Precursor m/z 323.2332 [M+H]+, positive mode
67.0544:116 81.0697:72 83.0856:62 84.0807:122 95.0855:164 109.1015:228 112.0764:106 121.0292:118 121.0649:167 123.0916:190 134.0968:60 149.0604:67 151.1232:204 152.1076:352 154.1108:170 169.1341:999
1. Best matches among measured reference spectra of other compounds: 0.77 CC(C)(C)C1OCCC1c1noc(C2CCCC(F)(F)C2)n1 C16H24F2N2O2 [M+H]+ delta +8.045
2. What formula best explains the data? C18H30N2O3
3. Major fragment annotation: 169.1341 C9H17N2O+; 151.1232 C9H15N2+; 109.1015 C8H13+
4. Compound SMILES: CCC1CC(Cc2nc(C3CCOC3C(C)(C)C)no2)CCO1
5. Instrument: Bruker timsTOF Pro 2
6. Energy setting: 40 eV
7. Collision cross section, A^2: 180.6
